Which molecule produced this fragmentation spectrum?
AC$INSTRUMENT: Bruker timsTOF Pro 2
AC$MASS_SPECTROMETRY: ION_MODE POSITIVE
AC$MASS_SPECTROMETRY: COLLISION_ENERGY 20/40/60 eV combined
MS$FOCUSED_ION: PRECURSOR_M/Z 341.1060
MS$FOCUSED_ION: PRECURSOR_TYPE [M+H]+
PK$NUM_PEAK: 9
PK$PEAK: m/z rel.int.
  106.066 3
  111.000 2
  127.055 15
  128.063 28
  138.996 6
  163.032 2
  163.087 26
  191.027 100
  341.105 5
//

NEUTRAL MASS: 340.0979
FRAGMENTS: 191.027 C11H8ClO+, 163.087 C9H11N2O+, 128.063 C10H8+
FORMULA: C19H17ClN2O2
SMILES: CNC(=O)c1cccc(NCc2ccc(-c3ccccc3Cl)o2)c1
